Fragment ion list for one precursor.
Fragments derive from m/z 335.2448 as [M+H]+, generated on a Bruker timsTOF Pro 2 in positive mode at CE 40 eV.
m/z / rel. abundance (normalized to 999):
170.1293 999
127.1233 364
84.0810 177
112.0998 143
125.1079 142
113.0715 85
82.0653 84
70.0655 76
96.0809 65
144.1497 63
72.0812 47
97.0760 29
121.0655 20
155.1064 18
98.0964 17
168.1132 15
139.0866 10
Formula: C18H30N4O2
Groups: tertiary amine, urea, benzene ring, piperazine
Name: 1-[(1,4-dimethylpiperazin-2-yl)methyl]-3-[1-(3-methylphenoxy)propan-2-yl]urea
Smiles: Cc1cccc(OCC(C)NC(=O)NCC2CN(C)CCN2C)c1
